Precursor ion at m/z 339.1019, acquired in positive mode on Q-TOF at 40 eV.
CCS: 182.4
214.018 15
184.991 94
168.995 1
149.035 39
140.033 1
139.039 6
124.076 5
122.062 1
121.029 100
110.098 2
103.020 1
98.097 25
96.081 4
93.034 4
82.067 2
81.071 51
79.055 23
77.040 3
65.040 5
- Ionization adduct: [M+H]+
- Molecular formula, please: C15H18N2O5S
- Fragment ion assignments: 214.018 C8H8NO4S+, 184.991 C7H5O4S+, 124.076 C7H10NO+, 121.029 C7H5O2+, 98.097 C6H12N+, 81.071 C6H9+, 79.055 C6H7+, 65.040 C5H5+
- Identify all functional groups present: carboxylic acid, amide, sulfonamide, benzene ring
- Output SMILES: O=S(=O)(NCC(=O)N1CCC=C(C)C1)c1ccc(C(=O)O)cc1
